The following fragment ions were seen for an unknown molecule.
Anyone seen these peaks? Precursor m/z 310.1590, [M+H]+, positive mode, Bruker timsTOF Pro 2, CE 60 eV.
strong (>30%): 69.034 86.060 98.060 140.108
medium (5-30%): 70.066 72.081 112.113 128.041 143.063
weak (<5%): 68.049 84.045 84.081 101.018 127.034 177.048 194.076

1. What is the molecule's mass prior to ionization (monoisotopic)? 309.1511
2. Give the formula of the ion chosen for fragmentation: C15H24N3O2S+
3. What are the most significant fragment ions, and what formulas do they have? 140.108 C8H14NO+; 98.060 C5H8NO+; 86.060 C4H8NO+; 72.081 C4H10N+; 69.034 C4H5O+
4. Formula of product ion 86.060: C4H8NO+
5. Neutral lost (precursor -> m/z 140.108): C7H10N2OS
6. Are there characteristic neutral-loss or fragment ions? 72.081 = valine immonium, 70.066 = pyrrolinium (proline/pyrrolidine immonium)
7. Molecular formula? C15H23N3O2S
8. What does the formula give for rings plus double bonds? 6
9. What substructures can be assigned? amide; lactam; thiazole
10. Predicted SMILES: CC(C)c1cnc(NC(=O)C(C(C)C)N2CCCC2=O)s1
